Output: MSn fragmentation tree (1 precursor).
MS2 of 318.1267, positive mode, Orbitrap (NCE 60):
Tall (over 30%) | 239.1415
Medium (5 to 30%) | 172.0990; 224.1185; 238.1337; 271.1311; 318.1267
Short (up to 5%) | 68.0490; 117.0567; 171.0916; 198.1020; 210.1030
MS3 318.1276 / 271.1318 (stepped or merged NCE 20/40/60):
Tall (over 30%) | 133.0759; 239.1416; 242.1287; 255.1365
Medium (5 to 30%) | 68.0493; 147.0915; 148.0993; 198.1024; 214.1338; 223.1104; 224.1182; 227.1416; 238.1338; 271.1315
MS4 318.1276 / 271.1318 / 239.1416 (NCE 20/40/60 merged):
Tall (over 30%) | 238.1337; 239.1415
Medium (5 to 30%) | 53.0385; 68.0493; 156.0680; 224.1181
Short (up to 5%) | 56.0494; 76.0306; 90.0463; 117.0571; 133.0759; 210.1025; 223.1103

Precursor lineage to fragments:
C16H20N3O2S+, minus CH3S gives C15H17N3O2+, minus O2 gives C15H17N3+
Adduct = [M+H]+
Formula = C16H19N3O2S
Smiles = CCc1cc(Nc2ccc(S(C)(=O)=O)cc2)nc(C2CC2)n1
Name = 2-cyclopropyl-6-ethyl-N-(4-methanesulfonylphenyl)pyrimidin-4-amine
